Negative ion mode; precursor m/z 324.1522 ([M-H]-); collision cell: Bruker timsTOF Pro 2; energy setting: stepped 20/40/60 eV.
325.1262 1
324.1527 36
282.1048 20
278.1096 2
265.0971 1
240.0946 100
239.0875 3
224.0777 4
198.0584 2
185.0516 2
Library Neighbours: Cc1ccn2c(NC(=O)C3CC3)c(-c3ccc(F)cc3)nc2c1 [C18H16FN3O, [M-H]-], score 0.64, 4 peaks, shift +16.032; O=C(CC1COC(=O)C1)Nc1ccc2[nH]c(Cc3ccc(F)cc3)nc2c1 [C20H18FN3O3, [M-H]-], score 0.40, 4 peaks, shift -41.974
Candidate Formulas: C19H20FN3O (+1.3 ppm), C12H28N3O3PS (+1.8 ppm), C14H20F5N3 (+5.3 ppm), C12H17F2N9 (+6.1 ppm), C16H24FN3OS (-9.0 ppm); 29 CHNOPSFCl formulas within 10 ppm
Formula: C19H20FN3O
Smiles: CC(=O)Nc1c(C)cccc1-c1nc2ccc(F)cc2n1C(C)C
Name: N-{2-[6-fluoro-1-(propan-2-yl)-1H-1,3-benzodiazol-2-yl]-6-methylphenyl}acetamide
